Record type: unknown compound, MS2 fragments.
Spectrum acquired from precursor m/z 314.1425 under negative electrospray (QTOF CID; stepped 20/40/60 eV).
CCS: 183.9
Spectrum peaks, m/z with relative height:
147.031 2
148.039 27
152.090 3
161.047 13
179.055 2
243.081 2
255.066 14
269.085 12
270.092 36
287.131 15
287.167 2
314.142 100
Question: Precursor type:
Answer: [M-H]-
Question: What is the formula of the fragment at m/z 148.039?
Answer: C6H4N4O-
Question: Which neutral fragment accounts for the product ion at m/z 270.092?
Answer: C2H6N
Question: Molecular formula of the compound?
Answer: C16H18FN5O
Question: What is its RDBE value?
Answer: 10
Question: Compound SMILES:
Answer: Cc1noc2ncnc(NCc3ccc(F)c(CN(C)C)c3)c12
